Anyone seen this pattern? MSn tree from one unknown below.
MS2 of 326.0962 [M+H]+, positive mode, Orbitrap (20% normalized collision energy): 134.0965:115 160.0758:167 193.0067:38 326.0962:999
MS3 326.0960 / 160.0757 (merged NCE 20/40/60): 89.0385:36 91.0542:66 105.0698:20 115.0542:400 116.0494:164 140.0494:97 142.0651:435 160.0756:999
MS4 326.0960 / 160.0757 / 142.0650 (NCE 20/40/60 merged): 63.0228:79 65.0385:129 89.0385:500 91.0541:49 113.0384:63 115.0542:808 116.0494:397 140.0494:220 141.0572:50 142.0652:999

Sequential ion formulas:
C17H16N3O2S+, minus C7H6N2OS gives C10H10NO+, minus H2O gives C10H8N+
Assigned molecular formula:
C17H15N3O2S
Which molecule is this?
1-(1,2,3,4-TETRAHYDROISOQUINOLIN-2-YL)-2-[5-(THIOPHEN-3-YL)-1,3,4-OXADIAZOL-2-YL]ETHAN-1-ONE
Write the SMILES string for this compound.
O=C(Cc1nnc(-c2ccsc2)o1)N1CCc2ccccc2C1
